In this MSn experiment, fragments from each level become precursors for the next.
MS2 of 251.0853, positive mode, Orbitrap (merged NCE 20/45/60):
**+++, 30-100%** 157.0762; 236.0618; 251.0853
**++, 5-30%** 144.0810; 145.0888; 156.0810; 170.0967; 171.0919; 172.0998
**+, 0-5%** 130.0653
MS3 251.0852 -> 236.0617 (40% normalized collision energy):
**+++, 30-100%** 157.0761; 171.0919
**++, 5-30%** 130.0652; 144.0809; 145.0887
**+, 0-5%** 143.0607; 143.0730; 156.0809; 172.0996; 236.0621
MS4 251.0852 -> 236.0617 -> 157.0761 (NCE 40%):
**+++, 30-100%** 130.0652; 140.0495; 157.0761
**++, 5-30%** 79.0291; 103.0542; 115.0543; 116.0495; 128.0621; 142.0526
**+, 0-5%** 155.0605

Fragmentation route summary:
C12H15N2O2S+ -(CH3)-> C11H12N2O2S+
ADDUCT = [M+H]+
FORMULA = C12H14N2O2S
CLASS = Benzenoids > Naphthalenes > Naphthalene sulfonic acids and derivatives
NAME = Dansylamide
SMILES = O=S(N)(=O)c1cccc2c(N(C)C)cccc12
